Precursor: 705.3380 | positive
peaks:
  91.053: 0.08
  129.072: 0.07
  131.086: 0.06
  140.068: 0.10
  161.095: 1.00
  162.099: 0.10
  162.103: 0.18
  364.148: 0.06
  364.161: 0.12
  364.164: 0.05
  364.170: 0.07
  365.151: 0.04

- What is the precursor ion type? [2M+Na]+
- Which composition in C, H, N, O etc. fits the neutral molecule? C19H23N3O3
- Note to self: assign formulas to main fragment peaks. 162.103 C9H12N3+, 161.095 C11H13O+, 91.053 C7H7+
- What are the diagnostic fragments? 91.053 = benzyl/tropylium
- Structure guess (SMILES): CCCn1nc(C(=O)NC(c2ccc(OC)cc2)C2CC2)ccc1=O
- Name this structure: N-[cyclopropyl(4-methoxyphenyl)methyl]-6-oxo-1-propyl-1,6-dihydropyridazine-3-carboxamide
- Instrument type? Bruker timsTOF Pro 2
- CE: 60 eV
- Collision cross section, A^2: 272.6
